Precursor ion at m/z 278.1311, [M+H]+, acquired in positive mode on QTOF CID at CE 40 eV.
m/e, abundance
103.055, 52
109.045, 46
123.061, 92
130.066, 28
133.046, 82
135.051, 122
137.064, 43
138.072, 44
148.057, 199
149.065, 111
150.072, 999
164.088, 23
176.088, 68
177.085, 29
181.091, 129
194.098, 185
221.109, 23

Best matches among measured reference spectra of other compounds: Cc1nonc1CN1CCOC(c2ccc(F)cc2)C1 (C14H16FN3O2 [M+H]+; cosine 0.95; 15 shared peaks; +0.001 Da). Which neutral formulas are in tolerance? C16H20ClNO (+1.7 ppm), C14H16FN3O2 (+4.2 ppm), C11H20ClF4N (+6.4 ppm); 20 CHNOPSFCl formulas within 10 ppm. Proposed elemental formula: C14H16FN3O2. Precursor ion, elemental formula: C14H17FN3O2+. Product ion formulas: 194.098 C11H13FNO+, 181.091 C10H12FNO+, 176.088 C11H11FN+, 150.072 C9H9FN+, 149.065 C9H8FN+, 148.057 C9H7FN+, 133.046 C9H6F+, 123.061 C8H8F+. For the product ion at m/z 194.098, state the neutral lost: C3H4N2O. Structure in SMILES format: Cc1nonc1CN1CCOC(c2cccc(F)c2)C1.
